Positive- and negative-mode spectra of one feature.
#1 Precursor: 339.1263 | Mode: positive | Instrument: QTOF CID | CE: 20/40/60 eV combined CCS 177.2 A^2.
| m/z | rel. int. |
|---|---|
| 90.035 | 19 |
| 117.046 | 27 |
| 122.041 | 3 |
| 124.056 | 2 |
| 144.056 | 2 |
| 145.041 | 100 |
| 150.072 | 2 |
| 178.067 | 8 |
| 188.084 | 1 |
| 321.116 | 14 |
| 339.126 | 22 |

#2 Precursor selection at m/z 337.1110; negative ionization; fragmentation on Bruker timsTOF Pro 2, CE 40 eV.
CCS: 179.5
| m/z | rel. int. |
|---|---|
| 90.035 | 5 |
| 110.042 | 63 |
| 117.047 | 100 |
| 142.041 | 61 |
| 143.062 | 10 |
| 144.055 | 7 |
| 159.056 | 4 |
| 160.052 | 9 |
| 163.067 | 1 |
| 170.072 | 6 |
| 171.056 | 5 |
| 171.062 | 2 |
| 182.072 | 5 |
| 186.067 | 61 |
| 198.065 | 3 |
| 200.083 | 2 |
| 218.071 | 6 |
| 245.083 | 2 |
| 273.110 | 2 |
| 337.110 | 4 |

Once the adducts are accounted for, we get 338.1190 from 339.1263 as [M+H]+, 338.1183 from 337.1110 as [M-H]-.
formula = C18H15FN4O2
fragments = from the [M+H]+ precursor, 321.116 C18H14FN4O+; 178.067 C10H9FNO+
smiles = c1ccc(C(=O)NC2CCN(c3ccccc3F)C2=O)c2[nH]ncc12
